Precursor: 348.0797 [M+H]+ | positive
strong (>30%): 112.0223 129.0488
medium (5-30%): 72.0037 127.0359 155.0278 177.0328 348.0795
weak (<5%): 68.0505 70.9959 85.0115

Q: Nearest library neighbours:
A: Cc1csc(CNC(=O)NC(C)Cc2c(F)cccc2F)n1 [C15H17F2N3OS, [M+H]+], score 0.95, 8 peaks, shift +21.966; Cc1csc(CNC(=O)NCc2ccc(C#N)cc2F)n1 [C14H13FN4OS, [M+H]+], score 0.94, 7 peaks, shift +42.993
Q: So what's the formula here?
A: C14H13F4N3OS
Q: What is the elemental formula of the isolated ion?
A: C14H14F4N3OS+
Q: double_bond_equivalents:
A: 8
Q: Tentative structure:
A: Cc1csc(CNC(=O)NC(c2ccc(F)cc2)C(F)(F)F)n1
Q: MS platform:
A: Bruker timsTOF Pro 2
Q: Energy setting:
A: stepped 20/40/60 eV
Q: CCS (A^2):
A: 176.1
